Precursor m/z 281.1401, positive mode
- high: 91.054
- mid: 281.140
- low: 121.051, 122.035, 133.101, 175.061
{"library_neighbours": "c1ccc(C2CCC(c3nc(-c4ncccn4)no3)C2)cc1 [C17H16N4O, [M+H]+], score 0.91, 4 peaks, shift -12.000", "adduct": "[M+H]+", "neutral_mass": "280.1324", "candidate_formulas": "C8H18ClFN8 (+0.4 ppm), C16H16N4O (+1.5 ppm), C12H21FO6 (+2.2 ppm), C14H21N2O2P (-4.4 ppm); 9 CHNOPSFCl formulas within 5 ppm", "formula": "C16H16N4O", "fragments": "175.061 C8H7N4O+, 133.101 C10H13+, 121.051 C5H5N4+, 91.054 C7H7+", "smiles": "CCC(Cc1ccccc1)c1nc(-c2ncccn2)no1", "instrument": "Orbitrap ID-X", "collision_energy": "30% (normalized)"}
